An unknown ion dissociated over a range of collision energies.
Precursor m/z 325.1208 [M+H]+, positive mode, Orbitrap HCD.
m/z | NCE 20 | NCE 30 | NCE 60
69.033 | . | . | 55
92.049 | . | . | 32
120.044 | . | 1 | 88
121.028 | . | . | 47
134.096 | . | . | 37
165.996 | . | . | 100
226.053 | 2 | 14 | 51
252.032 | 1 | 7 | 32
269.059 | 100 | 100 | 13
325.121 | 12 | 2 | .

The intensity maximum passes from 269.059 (C11H13N2O4S+) at low energy to 165.996 (C7H4NO2S+) at high energy.
Candidate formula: C15H20N2O4S. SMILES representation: CC1CS(=O)(=O)N(c2ccc(C(=O)NC(C)(C)C)cc2)C1=O.
